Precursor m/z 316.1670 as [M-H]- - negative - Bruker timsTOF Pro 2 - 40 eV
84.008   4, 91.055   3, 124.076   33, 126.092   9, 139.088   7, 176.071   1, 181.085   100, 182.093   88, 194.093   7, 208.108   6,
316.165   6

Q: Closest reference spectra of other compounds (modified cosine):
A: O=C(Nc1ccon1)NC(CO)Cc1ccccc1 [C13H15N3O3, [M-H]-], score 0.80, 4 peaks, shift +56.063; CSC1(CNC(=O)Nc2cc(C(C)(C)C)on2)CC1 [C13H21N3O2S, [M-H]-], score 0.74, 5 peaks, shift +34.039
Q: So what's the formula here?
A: C17H23N3O3
Q: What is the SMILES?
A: n1oc(C(C)(C)C)cc1NC(=O)NC(CO)Cc1ccccc1
Q: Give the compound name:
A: 3-(5-tert-butyl-1,2-oxazol-3-yl)-1-(1-hydroxy-3-phenylpropan-2-yl)urea
